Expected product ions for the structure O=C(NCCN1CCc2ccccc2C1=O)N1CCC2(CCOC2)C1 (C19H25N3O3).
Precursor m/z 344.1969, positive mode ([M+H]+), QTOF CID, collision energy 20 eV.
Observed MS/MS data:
**HIGH, > 30 %** 217.0978 [C12H13N2O2+],128.1077 [C7H14NO+]
**MID, 5–30 %** 344.1978 [C19H26N3O3+],174.0920 [C11H12NO+]
**LOW, ≤ 5 %** 173.1077 [C11H13N2+]
CCS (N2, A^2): 188.1
